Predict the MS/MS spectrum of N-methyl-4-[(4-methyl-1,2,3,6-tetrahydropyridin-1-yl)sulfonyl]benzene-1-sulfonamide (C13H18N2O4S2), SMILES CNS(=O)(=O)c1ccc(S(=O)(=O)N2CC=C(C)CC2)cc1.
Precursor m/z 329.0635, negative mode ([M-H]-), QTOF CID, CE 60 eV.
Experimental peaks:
m/z: 76.031 93.998 104.051 105.059 120.046 121.054 139.995 169.020
int: 52 88 667 891 999 428 97 301
annotation: [C6H4-] [CH4NO2S-] - - - - [C6H4O2S-] [C7H7NO2S-]
CCS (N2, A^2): 175.3
